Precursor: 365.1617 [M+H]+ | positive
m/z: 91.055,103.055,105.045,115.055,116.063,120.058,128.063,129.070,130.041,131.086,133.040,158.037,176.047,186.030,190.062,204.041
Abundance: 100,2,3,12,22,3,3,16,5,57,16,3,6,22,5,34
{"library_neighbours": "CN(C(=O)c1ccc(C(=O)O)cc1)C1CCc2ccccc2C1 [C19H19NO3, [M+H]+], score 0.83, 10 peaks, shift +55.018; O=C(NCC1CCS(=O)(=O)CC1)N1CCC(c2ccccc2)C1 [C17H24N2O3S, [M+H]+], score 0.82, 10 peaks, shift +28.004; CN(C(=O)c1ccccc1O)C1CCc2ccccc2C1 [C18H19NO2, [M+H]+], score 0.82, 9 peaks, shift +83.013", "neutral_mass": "364.1535", "candidate_formulas": "C20H20N4O3 (+2.4 ppm), C11H25N8O2PS (-4.0 ppm), C11H26ClFN4O6 (+5.3 ppm); 81 CHNOPSFCl formulas within 10 ppm", "formula": "C20H20N4O3", "precursor_ion": "C20H21N4O3+", "fragments": "204.041 C9H6N3O3+; 186.030 C9H4N3O2+; 131.086 C10H11+; 116.063 C9H8+; 91.055 C7H7+", "rdbe": "13", "groups": "amide, benzene ring, pyridine, pyrimidine", "smiles": "Cc1cc(C(=O)N(C)C2CCc3ccccc3C2)nc2nc(O)[nH]c(=O)c12", "instrument": "Bruker timsTOF Pro 2", "collision_energy": "60 eV", "ccs": "186.5"}
